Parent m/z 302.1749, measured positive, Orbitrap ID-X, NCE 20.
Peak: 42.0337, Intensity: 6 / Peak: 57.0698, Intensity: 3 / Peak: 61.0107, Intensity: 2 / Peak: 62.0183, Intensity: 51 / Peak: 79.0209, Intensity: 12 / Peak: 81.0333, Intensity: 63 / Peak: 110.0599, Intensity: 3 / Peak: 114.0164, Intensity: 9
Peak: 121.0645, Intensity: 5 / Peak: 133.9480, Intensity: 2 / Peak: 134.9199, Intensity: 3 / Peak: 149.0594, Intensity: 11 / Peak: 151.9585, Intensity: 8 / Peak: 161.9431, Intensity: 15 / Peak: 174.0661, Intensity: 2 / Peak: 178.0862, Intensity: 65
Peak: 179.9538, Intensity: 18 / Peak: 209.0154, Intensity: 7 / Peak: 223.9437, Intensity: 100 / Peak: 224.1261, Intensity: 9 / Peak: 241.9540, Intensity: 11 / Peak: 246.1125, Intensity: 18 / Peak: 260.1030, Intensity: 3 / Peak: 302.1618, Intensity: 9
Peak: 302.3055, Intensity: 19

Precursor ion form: [M+H]+
Possible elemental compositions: C18H23NO3 (-0.6 ppm), C9H25FN5O3P (-0.9 ppm), C13H23F4NO2 (+3.8 ppm), C15H24FNO4 (-4.4 ppm); 12 CHNOPSFCl formulas within 5 ppm
Neutral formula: C18H23NO3
